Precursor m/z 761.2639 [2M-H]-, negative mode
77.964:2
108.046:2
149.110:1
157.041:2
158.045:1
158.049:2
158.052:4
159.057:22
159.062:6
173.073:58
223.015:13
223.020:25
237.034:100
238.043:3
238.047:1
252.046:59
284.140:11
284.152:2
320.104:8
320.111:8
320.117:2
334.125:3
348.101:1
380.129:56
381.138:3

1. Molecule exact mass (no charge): 381.1358
2. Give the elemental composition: C17H23N3O5S
3. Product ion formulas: 237.034 C10H9N2O3S-; 173.073 C10H9N2O-; 159.057 C9H7N2O-
4. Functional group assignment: carboxylic acid; methoxy; sulfonamide; benzene ring; pyrazole
5. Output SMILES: c1ccc(-n2cc(S(=O)(=O)NC(CC(C)CC)C(=O)O)cn2)c(OC)c1
6. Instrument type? Bruker timsTOF Pro 2
7. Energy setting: 60 eV
8. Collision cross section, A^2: 258.1
